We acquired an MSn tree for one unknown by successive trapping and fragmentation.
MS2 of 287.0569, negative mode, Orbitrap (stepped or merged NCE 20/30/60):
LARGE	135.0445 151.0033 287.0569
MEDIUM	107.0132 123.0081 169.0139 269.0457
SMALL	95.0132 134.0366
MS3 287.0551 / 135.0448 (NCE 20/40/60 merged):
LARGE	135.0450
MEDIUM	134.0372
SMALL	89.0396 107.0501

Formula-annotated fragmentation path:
C15H11O6-, minus C7H4O4 gives C8H7O2-
ADDUCT	[M-H]-
FORMULA	C15H12O6
CLASS	Phenylpropanoids and polyketides > Linear 1,3-diarylpropanoids > Chalcones and dihydrochalcones
NP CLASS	Shikimates and Phenylpropanoids > Flavonoids > Chalcones
NAME	Okanin
SMILES	O=C(C=Cc1ccc(O)c(O)c1)c1ccc(O)c(O)c1O
